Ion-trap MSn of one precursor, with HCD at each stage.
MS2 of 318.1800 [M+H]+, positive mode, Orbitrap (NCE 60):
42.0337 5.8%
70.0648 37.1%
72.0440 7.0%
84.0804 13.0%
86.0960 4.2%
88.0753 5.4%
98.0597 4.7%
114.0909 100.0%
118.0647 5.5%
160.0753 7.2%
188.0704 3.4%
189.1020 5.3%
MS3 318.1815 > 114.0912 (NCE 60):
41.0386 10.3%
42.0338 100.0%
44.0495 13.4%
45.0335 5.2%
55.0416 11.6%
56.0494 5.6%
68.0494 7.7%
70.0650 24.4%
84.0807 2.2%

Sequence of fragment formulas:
C17H24N3O3+ -(C11H12N2O2)-> C6H12NO+
{"formula": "C17H23N3O3", "smiles": "Cc1ccc(N2C(=O)CC(NCCN3CCOCC3)C2=O)cc1"}
